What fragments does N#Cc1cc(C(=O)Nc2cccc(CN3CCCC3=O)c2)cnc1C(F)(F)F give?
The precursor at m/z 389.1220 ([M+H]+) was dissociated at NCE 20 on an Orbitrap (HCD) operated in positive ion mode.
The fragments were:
Large (>30%): 304.069, 322.080, 389.121 | Medium (5-30%): 86.060, 98.060 | Small (<5%): 203.105, 345.095, 371.111
